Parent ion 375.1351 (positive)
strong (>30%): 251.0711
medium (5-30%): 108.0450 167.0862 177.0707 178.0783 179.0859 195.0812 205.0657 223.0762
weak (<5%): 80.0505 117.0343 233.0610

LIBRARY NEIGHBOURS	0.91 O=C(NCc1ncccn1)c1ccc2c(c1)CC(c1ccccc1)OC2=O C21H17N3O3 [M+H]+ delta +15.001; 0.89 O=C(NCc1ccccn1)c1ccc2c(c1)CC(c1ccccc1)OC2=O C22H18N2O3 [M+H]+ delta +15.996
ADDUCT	[M+H]+
CANDIDATE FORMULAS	C22H18N2O4 (+3.1 ppm), C22H18F4O (-4.2 ppm), C14H20ClF5N4 (-4.9 ppm); 117 CHNOPSFCl formulas within 10 ppm
FORMULA	C22H18N2O4
FRAGMENTS	251.0711 C16H11O3+; 179.0859 C14H11+; 178.0783 C14H10+
SMILES	O=C(NCc1cccc(=O)[nH]1)c1ccc2c(c1)CC(c1ccccc1)OC2=O
INSTRUMENT	Bruker timsTOF Pro 2
COLLISION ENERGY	40 eV
CCS	201.1
